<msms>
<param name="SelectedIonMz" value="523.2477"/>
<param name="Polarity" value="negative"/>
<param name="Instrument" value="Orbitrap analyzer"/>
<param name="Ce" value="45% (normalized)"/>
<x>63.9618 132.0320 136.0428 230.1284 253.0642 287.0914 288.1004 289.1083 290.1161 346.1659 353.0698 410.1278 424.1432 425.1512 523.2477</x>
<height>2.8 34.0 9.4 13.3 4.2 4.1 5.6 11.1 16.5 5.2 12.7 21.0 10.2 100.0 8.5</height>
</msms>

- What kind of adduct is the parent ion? [M-H]-
- Which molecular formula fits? C27H36N6O3S
- Putative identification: Fedratinib
- Give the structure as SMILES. c1cc(OCCN2CCCC2)ccc1Nc1ncc(C)c(Nc2cccc(S(=O)(=O)NC(C)(C)C)c2)n1
